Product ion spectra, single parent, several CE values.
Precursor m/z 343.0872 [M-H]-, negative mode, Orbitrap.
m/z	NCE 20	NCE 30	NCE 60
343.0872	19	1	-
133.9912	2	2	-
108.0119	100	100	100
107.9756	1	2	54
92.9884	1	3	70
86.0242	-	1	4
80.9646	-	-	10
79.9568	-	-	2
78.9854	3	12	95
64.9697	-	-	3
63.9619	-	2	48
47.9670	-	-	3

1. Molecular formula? C16H16N4O3S
2. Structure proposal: CNS(=O)(=O)CC(=O)Nc1ccc(-n2ncc3ccccc32)cc1
